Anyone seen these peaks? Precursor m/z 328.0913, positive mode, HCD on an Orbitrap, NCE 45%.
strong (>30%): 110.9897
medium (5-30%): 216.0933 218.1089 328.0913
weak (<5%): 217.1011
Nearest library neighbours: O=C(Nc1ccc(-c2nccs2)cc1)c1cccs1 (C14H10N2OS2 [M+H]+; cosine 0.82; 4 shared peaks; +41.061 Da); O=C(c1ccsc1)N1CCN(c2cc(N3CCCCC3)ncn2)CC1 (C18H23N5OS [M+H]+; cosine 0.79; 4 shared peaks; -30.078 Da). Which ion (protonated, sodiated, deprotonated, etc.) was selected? [M+H]+. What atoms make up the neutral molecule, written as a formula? C17H14FN3OS. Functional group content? amide, benzene ring, thiophene, imidazole, aryl fluoride. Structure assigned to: 2-(2-FLUOROPHENYL)-8-(THIOPHENE-3-CARBONYL)-5H,6H,7H,8H-IMIDAZO[1,2-A]PYRIMIDINE. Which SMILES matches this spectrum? c1sccc1C(=O)N1CCCn2cc(-c3ccccc3F)nc21.
